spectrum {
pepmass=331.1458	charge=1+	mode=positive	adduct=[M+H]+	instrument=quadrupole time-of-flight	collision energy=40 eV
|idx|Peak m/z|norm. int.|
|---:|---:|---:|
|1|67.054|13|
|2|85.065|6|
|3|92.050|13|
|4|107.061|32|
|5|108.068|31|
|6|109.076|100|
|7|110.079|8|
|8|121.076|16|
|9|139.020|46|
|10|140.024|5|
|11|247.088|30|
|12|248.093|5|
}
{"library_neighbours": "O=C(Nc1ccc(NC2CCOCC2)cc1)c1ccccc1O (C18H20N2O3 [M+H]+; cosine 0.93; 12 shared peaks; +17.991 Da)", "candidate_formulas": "C20H23ClO2 (-0.4 ppm), C18H19FN2O3 (+1.7 ppm), C15H20F2N2O4 (-1.8 ppm), C13H23ClN6S (-2.5 ppm), C13H25F2O5P (-6.8 ppm); 57 CHNOPSFCl formulas within 10 ppm", "formula": "C18H19FN2O3", "rdbe": "10", "groups": "amide; phenol; aniline nitrogen; benzene ring; aryl fluoride", "smiles": "O=C(Nc1ccc(NC2CCOCC2)cc1)c1c(O)cccc1F"}
